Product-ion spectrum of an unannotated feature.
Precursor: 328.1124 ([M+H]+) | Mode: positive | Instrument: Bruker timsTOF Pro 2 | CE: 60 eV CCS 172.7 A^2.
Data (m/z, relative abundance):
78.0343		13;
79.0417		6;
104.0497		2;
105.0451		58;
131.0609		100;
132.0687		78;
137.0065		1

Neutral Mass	327.1041
Precursor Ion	C17H18N3O2S+
Fragments	132.0687 C8H8N2+; 131.0609 C8H7N2+
Formula	C17H17N3O2S
Rdbe	11
Groups	amide, thioether, benzene ring, pyridine, imidazole
Smiles	CON(C)C(=O)c1ccc(SCc2cn3ccccc3n2)cc1
